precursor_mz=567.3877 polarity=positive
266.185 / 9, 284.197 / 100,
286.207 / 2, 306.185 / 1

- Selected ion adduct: [2M+H]+
- Formula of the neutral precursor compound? C14H25N3O3
- Deduce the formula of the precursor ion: C28H51N6O6+
- Peak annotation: 284.197 C14H26N3O3+; 266.185 C14H24N3O2+
- IHD? 4
- Which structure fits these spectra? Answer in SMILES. CC(C)N1C(=O)NC2CN(C(=O)CC(C)(C)O)CCC21
- Compound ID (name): (3aR,7aS)-5-(3-hydroxy-3-methylbutanoyl)-1-(propan-2-yl)-octahydro-1H-imidazo[4,5-c]pyridin-2-one
- Instrument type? Bruker timsTOF Pro 2
- CE: 20 eV
- Collision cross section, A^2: 226.9
